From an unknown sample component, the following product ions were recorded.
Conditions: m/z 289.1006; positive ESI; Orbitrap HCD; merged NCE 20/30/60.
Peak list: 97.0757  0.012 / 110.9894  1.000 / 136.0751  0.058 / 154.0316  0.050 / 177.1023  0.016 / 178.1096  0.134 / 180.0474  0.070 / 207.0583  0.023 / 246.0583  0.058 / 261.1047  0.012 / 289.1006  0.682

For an [M+H-H2O]+ ion, the uncharged species has mass 289.1006 + 17.0033 = 306.1039 Da.
There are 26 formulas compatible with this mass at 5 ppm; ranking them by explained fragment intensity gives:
C15H18N2O3S +0.2 ppm, 100%
C12H19FN2O4S -3.5 ppm, 99%
C9H19N6O2PS +3.6 ppm, 96%
The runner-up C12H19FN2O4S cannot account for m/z 261.1047, which C15H18N2O3S explains as C14H17N2OS+.
We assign C15H18N2O3S, which fits the MS/MS peaks best (+0.2 ppm; RDBE = 8).
Key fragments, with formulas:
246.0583 C13H12NO2S+, loss of C2H5N
180.0474 C9H10NOS+, loss of C6H7NO
178.1096 C10H14N2O+, loss of C5H3OS
154.0316 C7H8NOS+, loss of C8H9NO
136.0751 C8H10NO+, loss of C7H7NOS
110.9894 C5H3OS+, loss of C10H14N2O
Assign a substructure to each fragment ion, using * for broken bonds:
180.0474 *CCN(CC*)C(=O)c1cccs1
178.1096 *C(CN1CCN(*)CC1)c1ccco1
110.9894 *C(=O)c1cccs1
These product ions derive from O=C(c1cccs1)N1CCN(CC(O)c2ccco2)CC1, molecular formula C15H18N2O3S.
